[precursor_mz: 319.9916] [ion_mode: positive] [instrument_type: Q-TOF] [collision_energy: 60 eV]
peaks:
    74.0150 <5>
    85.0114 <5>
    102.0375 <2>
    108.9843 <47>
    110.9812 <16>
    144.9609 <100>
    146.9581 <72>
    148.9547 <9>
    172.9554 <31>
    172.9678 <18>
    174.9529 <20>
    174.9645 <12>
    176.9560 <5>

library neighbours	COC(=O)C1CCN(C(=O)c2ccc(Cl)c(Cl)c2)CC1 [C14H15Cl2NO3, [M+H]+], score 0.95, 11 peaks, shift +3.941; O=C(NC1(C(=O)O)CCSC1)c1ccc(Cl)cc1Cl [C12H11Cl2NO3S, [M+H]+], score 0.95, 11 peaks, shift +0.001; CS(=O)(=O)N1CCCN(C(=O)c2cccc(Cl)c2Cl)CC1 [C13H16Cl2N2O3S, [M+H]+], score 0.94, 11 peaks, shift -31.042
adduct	[M+H]+
formula	C12H11Cl2NO3S
smiles	O=C(NC1(C(=O)O)CCSC1)c1cc(Cl)ccc1Cl
name	3-(2,5-dichlorobenzamido)thiolane-3-carboxylic acid
